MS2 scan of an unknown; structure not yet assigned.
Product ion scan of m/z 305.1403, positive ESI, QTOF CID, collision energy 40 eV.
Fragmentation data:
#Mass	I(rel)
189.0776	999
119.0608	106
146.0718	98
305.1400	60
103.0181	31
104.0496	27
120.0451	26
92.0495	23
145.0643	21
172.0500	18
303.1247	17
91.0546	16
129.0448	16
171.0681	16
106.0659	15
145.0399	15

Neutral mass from [M+H]+: 305.1403 - 1.0073 = 304.1330 Da.
Mass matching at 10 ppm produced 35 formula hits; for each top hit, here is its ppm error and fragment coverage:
C15H17FN4O2 -1.7 ppm, 100%
C18H16N4O +2.0 ppm, 100%
C8H14F2N10O +3.3 ppm, 98%
C15H20N4OS -9.1 ppm, 99%
Candidate C18H16N4O preferred (+2.0 ppm, RDBE 13); candidates such as C15H17FN4O2 achieve the same coverage only with more heteroatom kinds.
Top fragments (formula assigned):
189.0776 C9H9N4O+, loss of C9H8
146.0718 C8H8N3+, loss of C10H9NO
103.0181 C7H3O+, loss of C11H14N4
Pieces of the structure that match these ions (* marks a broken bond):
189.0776 *NC(=O)c1ccc(-n2cncn2)cc1
146.0718 *c1ccc(-n2cncn2)cc1
103.0181 *C(=O)c1ccc(*)cc1
Final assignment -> N-(2,3-dihydro-1H-inden-1-yl)-4-(1H-1,2,4-triazol-1-yl)benzamide, C18H16N4O, c1ccc2c(c1)C(NC(=O)c1ccc(-n3cncn3)cc1)CC2
